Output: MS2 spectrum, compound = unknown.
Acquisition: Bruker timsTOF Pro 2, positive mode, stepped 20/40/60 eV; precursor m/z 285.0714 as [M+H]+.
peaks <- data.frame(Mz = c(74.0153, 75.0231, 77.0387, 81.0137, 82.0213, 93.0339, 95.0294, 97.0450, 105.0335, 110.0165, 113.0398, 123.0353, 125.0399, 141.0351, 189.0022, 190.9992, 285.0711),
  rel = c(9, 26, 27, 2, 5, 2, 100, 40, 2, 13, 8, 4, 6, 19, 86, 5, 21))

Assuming [M+H]+, what neutral mass results? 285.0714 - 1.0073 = 284.0641 Da.
Accurate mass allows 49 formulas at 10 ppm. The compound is C12H13FN2O3S (+3.6 ppm, 7 rings plus double bonds).
Interpretation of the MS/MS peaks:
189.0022 C7H6FO3S+, loss of C5H8N2
125.0399 C7H6FO+, loss of C5H8N2O2S
113.0398 C6H6FO+, loss of C6H8N2O2S
110.0165 C6H3FO+, loss of C6H11N2O2S
97.0450 C6H6F+, loss of C6H8N2O3S
95.0294 C6H4F+, loss of C6H10N2O3S
77.0387 C6H5+, loss of C6H9FN2O3S; phenyl
75.0231 C6H3+, loss of C6H11FN2O3S
74.0153 C6H2+, loss of C6H12FN2O3S
Best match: 1-(5-fluoro-2-methoxybenzenesulfonyl)-3,5-dimethyl-1H-pyrazole (C12H13FN2O3S), SMILES COc1ccc(F)cc1S(=O)(=O)n1nc(C)cc1C
